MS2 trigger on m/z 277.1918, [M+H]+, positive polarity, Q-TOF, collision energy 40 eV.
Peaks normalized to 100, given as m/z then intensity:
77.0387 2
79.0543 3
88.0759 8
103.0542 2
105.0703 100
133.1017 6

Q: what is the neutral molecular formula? C16H24N2O2
Structure, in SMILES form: Cc1ccccc1CC(C)NCC(=O)N1CCOCC1
What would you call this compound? 2-{[1-(2-methylphenyl)propan-2-yl]amino}-1-(morpholin-4-yl)ethan-1-one
